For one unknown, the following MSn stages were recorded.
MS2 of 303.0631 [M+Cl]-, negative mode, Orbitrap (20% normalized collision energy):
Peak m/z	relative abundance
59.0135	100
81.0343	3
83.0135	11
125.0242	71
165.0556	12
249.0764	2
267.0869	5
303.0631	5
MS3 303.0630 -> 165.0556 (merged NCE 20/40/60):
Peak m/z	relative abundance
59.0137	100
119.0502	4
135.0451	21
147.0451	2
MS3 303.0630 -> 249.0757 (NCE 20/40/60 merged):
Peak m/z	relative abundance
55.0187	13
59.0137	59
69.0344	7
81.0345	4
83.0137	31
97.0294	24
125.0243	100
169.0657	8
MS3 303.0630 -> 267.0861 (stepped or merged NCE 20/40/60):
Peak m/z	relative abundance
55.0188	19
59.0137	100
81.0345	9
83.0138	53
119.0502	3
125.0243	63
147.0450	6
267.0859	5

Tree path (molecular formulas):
C13H16ClO6- -(C4H7ClO3)-> C9H9O3-
C13H16ClO6- -(ClH3O)-> C13H13O5-
C13H16ClO6- -(ClH)-> C13H15O6-
1. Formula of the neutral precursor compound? C13H16O6
2. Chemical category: Organoheterocyclic compounds > Lactones > Gamma butyrolactones
3. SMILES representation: O=C1CC(O)C(C(O)C(O)C(O)c2ccccc2)O1
4. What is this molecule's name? (4R,5S)-4-hydroxy-5-[(1S,2R,3R)-1,2,3-trihydroxy-3-phenylpropyl]oxolan-2-one
5. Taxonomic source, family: Annonaceae
